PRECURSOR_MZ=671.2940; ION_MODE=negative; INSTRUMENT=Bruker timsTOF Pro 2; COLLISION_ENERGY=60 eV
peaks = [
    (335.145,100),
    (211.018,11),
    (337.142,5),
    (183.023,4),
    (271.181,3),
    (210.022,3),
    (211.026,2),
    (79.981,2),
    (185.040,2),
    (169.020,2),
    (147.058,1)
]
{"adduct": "[2M-H]-", "formula": "C17H24N2O3S", "fragments": "211.018 C8H7N2O3S-; 210.022 C9H8NO3S-; 183.023 C7H7N2O2S-", "smiles": "CC(C)=CC1C(C(=O)NCc2cccc(S(N)(=O)=O)c2)C1(C)C"}
